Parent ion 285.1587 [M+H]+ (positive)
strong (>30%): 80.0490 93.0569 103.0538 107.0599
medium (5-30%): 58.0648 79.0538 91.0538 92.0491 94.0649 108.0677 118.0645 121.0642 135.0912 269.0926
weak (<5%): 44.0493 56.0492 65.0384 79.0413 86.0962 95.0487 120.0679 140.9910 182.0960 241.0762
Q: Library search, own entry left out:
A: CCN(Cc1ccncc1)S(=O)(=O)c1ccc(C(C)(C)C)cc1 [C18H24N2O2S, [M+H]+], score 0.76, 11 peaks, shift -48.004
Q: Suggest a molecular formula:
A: C17H20N2O2
Q: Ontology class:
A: Phenylacetamides
Q: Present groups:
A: amide; alcohol; benzene ring; pyridine
Q: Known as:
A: tropicamide
Q: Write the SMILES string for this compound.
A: c1(C(CO)C(=O)N(CC)Cc2ccncc2)ccccc1
Q: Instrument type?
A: Orbitrap ID-X
Q: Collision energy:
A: NCE 60%
